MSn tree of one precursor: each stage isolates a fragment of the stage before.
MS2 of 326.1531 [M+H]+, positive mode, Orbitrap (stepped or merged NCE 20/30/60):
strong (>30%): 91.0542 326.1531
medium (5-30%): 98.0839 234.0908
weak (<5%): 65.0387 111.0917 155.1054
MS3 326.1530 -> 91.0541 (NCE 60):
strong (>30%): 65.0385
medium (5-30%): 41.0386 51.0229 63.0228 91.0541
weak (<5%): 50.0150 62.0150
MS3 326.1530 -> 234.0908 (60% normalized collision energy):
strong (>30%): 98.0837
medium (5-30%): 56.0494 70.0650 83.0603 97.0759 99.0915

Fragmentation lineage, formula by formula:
C15H24N3O3S+ -(C8H17N3O3S)-> C7H7+
C15H24N3O3S+ -(C7H8)-> C8H16N3O3S+
FORMULA: C15H23N3O3S
SMILES: CN1CCN(C(=O)CN(Cc2ccccc2)S(C)(=O)=O)CC1
